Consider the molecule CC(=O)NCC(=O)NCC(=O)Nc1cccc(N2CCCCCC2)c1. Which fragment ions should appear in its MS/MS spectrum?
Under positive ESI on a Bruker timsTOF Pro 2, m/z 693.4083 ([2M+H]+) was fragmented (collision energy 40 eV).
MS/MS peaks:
347.2079,100 <C18H27N4O3+>; 191.1544,27 <C12H19N2+>; 248.1749,19 <C14H22N3O+>; 192.1526,7
